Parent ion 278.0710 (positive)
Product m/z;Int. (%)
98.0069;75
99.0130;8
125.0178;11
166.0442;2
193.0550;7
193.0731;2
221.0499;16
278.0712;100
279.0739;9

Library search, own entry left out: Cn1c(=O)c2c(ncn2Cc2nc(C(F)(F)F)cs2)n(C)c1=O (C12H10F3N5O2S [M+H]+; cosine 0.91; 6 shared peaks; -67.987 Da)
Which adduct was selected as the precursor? [M+H]+
Formula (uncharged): C11H11N5O2S
Write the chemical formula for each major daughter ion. 98.0069 C4H4NS+
Please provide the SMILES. Cn1c(=O)c2c(ncn2Cc2nccs2)n(C)c1=O
Can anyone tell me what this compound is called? 1,3-dimethyl-7-[(1,3-thiazol-2-yl)methyl]-2,3,6,7-tetrahydro-1H-purine-2,6-dione
Instrument: Bruker timsTOF Pro 2
Collision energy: 20/40/60 eV combined
CCS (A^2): 157.0
